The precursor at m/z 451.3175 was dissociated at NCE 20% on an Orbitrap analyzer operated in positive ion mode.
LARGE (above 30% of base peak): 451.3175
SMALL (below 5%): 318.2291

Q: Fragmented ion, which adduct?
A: [M+H]+
Q: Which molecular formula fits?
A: C26H38N6O
Q: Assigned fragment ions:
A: 318.2291 C17H28N5O+
Q: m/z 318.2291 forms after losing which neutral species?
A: C9H11N
Q: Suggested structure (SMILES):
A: CCCNc1cc(N2CCC(CCC(=O)NCCN3CCc4ccccc4C3)CC2)ncn1
Q: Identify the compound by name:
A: 3-{1-[6-(PROPYLAMINO)PYRIMIDIN-4-YL]PIPERIDIN-4-YL}-N-[2-(1,2,3,4-TETRAHYDROISOQUINOLIN-2-YL)ETHYL]PROPANAMIDE
